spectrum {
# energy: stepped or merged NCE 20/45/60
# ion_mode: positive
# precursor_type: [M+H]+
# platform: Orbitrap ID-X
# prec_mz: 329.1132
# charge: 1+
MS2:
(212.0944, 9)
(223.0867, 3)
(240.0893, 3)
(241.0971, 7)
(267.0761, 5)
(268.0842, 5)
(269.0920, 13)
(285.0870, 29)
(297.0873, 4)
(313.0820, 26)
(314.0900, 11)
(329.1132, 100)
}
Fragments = 314.0900 C16H14N2O5+; 313.0820 C16H13N2O5+; 297.0873 C16H13N2O4+; 285.0870 C15H13N2O4+; 269.0920 C15H13N2O3+; 268.0842 C15H12N2O3+; 267.0761 C15H11N2O3+; 241.0971 C14H13N2O2+
Formula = C17H16N2O5
Rdbe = 11
Groups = carboxylic acid; phenol; methoxy; benzene ring; pyridine
Smiles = COc1cc2nc(O)c3c(C)nc(C)c(C(=O)O)c3c2cc1OC
